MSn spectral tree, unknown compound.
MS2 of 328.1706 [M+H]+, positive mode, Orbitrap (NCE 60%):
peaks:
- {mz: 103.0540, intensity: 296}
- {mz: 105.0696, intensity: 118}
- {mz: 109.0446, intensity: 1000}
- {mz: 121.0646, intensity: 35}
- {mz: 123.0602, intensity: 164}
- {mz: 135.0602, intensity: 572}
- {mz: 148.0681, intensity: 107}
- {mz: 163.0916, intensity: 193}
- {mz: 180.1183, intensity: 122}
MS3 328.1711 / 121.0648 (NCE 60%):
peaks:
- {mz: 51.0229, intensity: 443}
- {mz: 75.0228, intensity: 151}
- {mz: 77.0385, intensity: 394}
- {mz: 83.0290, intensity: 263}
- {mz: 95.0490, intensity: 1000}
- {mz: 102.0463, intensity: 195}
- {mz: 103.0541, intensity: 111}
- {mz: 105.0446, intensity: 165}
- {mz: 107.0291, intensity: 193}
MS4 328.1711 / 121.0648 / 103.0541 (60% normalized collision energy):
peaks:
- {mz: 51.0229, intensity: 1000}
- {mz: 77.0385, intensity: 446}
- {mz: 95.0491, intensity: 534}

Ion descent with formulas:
C20H23FNO2+, minus C12H14FNO gives C8H9O+, minus H2O gives C8H7+
Predicted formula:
C20H22FNO2
Deduced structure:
O=C(C(O)Cc1ccccc1)N1CCC(c2ccc(F)cc2)CC1
